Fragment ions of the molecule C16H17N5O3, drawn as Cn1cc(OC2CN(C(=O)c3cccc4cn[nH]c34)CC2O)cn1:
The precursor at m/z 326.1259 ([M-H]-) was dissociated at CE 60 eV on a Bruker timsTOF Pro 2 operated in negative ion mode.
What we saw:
> 30 % at m/z 117.0454 [C7H5N2-].
5–30 % at m/z 82.0172 97.0408 [C4H5N2O-] 115.0299 [C7H3N2-] 116.0379 [C7H4N2-] 182.0727 [C11H8N3-] 183.0562 [C11H7N2O-] 210.0671 [C12H8N3O-].
≤ 5 % at m/z 66.0351 [C4H4N-] 140.0374 142.0394 [C8H4N3-] 182.0484.
